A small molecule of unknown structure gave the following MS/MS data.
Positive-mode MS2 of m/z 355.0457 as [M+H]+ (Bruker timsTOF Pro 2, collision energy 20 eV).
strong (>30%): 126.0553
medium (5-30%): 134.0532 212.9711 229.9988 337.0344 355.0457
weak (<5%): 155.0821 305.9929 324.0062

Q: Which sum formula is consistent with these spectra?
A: C15H16BrFN2O2
Q: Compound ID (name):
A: N1-[(1R,2S)-2-(4-bromo-3-fluorophenyl)cyclopropyl]-N'1-methylcyclopropane-1,1-dicarboxamide
Q: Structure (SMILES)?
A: N(C)C(=O)C1(C(=O)NC2CC2c2ccc(Br)c(F)c2)CC1
